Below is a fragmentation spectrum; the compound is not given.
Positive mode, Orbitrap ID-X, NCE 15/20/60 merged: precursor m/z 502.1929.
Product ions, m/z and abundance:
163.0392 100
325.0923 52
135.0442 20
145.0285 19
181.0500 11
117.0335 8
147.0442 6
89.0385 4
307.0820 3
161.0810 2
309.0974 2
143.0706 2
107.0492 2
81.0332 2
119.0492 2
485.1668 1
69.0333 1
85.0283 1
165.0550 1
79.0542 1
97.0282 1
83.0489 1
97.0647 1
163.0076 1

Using [M+NH4]+, the arithmetic 502.1929 - 18.0338 gives 484.1591 Da for M.
Accurate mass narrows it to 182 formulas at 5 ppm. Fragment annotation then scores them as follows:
C23H24N4O8 -0.7 ppm, 100%
C19H20F4N8O3 -0.8 ppm, 94%
C14H26FN8O8P -0.9 ppm, 91%
C22H28O12 +2.1 ppm, 100%
Rather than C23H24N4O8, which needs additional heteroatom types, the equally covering C22H28O12 is selected (+2.1 ppm, RDBE 9).
My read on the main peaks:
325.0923 C15H17O8+, loss of C7H15NO4
181.0500 C9H9O4+, loss of C13H23NO8
163.0392 C9H7O3+, loss of C13H25NO9; caffeoyl acylium
147.0442 C9H7O2+, loss of C13H25NO10; coumaroyl acylium
145.0285 C9H5O2+, loss of C13H27NO10
135.0442 C8H7O2+, loss of C14H25NO10
117.0335 C8H5O+, loss of C14H27NO11
The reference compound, C1(O)C(COC(=O)C=Cc2ccc(O)c(O)c2)OC(OCC(C)C2(O)COC(=O)C2)C(O)C1O, has the formula C22H28O12.
Class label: Phenylpropanoids and polyketides > Cinnamic acids and derivatives > Hydroxycinnamic acids and derivatives
